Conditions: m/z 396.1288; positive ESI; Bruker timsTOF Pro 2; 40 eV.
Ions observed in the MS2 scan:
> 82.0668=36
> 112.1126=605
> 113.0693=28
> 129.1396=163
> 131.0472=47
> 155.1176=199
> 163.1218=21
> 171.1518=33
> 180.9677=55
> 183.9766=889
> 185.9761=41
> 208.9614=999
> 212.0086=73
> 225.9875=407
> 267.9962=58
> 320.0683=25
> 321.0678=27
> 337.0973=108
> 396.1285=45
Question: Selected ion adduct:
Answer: [M+H]+
Question: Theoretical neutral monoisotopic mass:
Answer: 395.1208
Question: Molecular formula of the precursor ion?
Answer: C18H27BrN3O2+
Question: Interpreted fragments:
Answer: 267.9962 C11H11BrNO2+, 225.9875 C9H9BrNO+, 212.0086 C9H11BrN+, 208.9614 C9H6BrO+, 183.9766 C7H7BrN+, 155.1176 C8H15N2O+, 129.1396 C7H17N2+, 112.1126 C7H14N+
Question: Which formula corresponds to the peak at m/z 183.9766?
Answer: C7H7BrN+
Question: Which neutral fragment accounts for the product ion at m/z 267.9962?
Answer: C7H16N2
Question: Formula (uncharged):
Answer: C18H26BrN3O2
Question: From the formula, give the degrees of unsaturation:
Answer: 7
Question: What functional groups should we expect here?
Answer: amide; primary amine; benzene ring; piperidine; aryl bromide
Question: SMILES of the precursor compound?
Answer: CC(=O)NC(CC(=O)N1CCCC(C(C)N)C1)c1ccc(Br)cc1
